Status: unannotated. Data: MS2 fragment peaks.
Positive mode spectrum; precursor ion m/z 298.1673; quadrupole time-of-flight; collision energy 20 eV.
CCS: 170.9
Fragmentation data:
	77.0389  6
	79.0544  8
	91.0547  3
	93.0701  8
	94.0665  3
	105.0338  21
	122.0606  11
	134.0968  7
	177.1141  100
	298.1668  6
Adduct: [M+H]+
Neutral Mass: 297.1590
Fragments: 177.1141 C9H13N4+, 122.0606 C7H8NO+, 105.0338 C7H5O+
Diagnostic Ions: 105.0338 = benzoyl, 77.0389 = phenyl
Formula: C16H19N5O
Name: N-{1-[2-(prop-2-en-1-yl)-2H-1,2,3,4-tetrazol-5-yl]cyclopentyl}benzamide
Smiles: C=CCn1nnc(C2(NC(=O)c3ccccc3)CCCC2)n1
